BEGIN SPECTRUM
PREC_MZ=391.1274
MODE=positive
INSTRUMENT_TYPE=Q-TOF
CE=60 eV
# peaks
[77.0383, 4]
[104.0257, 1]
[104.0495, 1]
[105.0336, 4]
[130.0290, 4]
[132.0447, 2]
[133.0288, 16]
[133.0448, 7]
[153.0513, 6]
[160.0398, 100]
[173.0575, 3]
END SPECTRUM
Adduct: [M+H]+
Formula: C20H17F3N2O3
Name: 3-(1,3-dioxo-2,3-dihydro-1H-isoindol-2-yl)-N-{2-[4-(trifluoromethyl)phenyl]ethyl}propanamide
Smiles: O=C(CCN1C(=O)c2ccccc2C1=O)NCCc1ccc(C(F)(F)F)cc1
